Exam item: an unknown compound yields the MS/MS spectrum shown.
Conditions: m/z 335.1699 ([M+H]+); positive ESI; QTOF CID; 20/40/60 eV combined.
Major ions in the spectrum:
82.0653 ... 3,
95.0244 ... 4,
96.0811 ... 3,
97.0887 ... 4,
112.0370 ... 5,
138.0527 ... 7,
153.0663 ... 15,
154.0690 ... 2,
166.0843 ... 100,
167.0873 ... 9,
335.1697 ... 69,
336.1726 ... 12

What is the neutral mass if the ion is [M+H]+? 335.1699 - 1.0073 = 334.1626 Da.
Taking C14H21F3N4O2 from the 36 candidates at 10 ppm (+2.9 ppm error, RDBE 5).
Main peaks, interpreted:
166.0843 C7H11F3N+, loss of C7H11N3O2
153.0663 C7H9N2O2+, loss of C7H13F3N2
138.0527 C5H7F3N+, loss of C9H15N3O2
112.0370 C3H5F3N+, loss of C11H17N3O2
97.0887 C6H11N+, loss of C8H11F3N3O2
96.0811 C6H10N+, loss of C8H12F3N3O2
95.0244 C4H3N2O+, loss of C10H19F3N2O
82.0653 C5H8N+, loss of C9H14F3N3O2
Structural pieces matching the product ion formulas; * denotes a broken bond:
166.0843 *C1CCC(C(F)(F)F)N(C)C1
153.0663 *C(=O)c1ccn(CCOC)n1
112.0370 *C(N(*)C)C(F)(F)F
97.0887 *C1CCC(*)N(C)C1
Here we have 1-(2-methoxyethyl)-N-[1-methyl-6-(trifluoromethyl)piperidin-3-yl]-1H-pyrazole-3-carboxamide, C14H21F3N4O2, whose SMILES is COCCn1ccc(C(=O)NC2CCC(C(F)(F)F)N(C)C2)n1.
